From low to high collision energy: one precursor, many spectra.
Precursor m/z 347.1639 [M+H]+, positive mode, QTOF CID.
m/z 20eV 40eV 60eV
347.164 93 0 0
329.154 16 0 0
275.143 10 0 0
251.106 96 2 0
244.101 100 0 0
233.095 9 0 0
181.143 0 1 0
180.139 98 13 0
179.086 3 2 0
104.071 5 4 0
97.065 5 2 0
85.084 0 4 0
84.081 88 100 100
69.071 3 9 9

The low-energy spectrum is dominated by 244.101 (C11H18NO3S+), the high-energy spectrum by 84.081 (C5H10N+).
{"fragments": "329.154 C15H25N2O4S+, 251.106 C9H19N2O4S+, 244.101 C11H18NO3S+, 180.139 C11H18NO+, 84.081 C5H10N+", "formula": "C15H26N2O5S", "name": "3-(N-methyl-1-cyclopentanecarbonylpiperidine-3-sulfonamido)propanoic acid", "smiles": "CN(CCC(=O)O)S(=O)(=O)C1CCCN(C(=O)C2CCCC2)C1"}
